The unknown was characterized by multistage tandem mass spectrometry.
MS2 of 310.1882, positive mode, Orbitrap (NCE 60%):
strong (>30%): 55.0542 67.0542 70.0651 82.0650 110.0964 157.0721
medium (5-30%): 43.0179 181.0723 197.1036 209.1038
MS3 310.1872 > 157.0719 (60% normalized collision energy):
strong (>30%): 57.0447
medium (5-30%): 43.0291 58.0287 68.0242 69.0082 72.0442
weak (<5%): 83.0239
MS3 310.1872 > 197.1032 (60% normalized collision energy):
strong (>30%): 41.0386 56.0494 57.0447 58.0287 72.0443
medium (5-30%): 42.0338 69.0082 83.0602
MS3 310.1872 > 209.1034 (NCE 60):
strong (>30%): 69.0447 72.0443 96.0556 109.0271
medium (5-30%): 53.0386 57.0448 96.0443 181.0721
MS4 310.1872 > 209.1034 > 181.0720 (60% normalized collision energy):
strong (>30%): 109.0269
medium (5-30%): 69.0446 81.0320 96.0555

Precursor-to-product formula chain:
C14H24N5O3+ -(C9H15NO)-> C5H9N4O2+
C14H24N5O3+ -(C6H11NO)-> C8H13N4O2+
C14H24N5O3+ -(C5H11NO)-> C9H13N4O2+ -(C2H4)-> C7H9N4O2+
1. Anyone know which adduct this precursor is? [M+H]+
2. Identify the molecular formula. C14H23N5O3
3. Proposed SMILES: COc1nc(NC2CCN(C3CCOCC3)C2)nc(OC)n1
